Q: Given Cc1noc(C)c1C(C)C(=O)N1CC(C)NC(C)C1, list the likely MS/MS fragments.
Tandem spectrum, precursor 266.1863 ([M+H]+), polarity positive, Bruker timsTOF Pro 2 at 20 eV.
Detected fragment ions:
large [30-100%]: 115.1237 [C6H15N2+], 124.0762 [C7H10NO+], 209.1294 [C11H17N2O2+], 266.1869 [C14H24N3O2+]
medium [5-30%]: 82.0658 [C5H8N+], 249.1609 [C14H21N2O2+]
small [0-5%]: 98.0970 [C6H12N+], 113.1078 [C6H13N2+]
Ion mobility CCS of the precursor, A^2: 164.0
